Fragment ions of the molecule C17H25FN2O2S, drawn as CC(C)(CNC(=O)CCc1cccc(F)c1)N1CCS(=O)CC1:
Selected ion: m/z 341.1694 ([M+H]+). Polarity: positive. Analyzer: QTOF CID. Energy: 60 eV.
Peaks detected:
ABUNDANT (over 30%): 103.055, 123.061. LESS ABUNDANT (5 to 30%): 72.082, 77.040, 102.040, 109.046, 120.049.
CCS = 173.3
